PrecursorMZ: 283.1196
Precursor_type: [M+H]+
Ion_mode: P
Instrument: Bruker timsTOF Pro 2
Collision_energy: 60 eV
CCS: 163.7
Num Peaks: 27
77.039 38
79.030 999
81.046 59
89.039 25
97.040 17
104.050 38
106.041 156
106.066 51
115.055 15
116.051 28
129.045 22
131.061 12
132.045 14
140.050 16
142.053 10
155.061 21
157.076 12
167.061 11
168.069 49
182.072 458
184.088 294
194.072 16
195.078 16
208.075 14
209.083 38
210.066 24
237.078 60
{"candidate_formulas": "C7H16ClFN8O (+1.3 ppm), C15H14N4O2 (+2.3 ppm), C11H22O6S (-4.9 ppm), C8H11FN10O (+7.8 ppm), C8H19FN6S2 (+9.4 ppm); 25 CHNOPSFCl formulas within 10 ppm", "formula": "C15H14N4O2", "precursor_ion": "C15H15N4O2+", "neutral_losses": "C2H6O (ethanol) to 237.078", "diagnostic_ions": "77.039 = phenyl", "smiles": "CCOC(=O)Nc1c(-c2ccccc2)nc2ncccn12", "name": "ethyl N-{2-phenylimidazo[1,2-a]pyrimidin-3-yl}carbamate"}
